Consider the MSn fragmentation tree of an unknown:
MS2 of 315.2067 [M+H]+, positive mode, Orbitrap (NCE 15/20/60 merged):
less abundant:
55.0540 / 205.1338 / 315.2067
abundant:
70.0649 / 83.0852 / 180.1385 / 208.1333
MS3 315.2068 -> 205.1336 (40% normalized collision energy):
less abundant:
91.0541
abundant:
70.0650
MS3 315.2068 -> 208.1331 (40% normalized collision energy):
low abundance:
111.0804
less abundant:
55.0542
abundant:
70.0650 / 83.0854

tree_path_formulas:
C19H27N2O2+ -(C7H10O)-> C12H17N2O+
C19H27N2O2+ -(C7H9N)-> C12H18NO2+
- Top-ranked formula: C19H26N2O2
- Tentative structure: O=C(NCc1ccccc1)C1CCCN1C(=O)C1CCCCC1
